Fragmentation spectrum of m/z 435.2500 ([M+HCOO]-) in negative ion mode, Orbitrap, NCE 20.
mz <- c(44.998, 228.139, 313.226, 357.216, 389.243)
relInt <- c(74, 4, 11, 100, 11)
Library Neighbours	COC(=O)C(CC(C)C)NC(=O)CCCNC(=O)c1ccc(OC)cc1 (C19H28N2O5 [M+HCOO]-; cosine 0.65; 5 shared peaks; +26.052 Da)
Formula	C22H34N2O4
Fragments	389.243 C22H33N2O4-, 228.139 C15H18NO-, 44.998 CHO2-
Smiles	COC(=O)C(CC(C)C)NC(=O)CCCNC(=O)c1ccc(C(C)(C)C)cc1
